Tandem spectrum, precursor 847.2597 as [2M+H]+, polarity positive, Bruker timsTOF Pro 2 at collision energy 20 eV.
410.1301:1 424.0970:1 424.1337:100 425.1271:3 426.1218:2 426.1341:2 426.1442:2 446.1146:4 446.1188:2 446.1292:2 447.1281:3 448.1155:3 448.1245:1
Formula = C22H21N3O4S
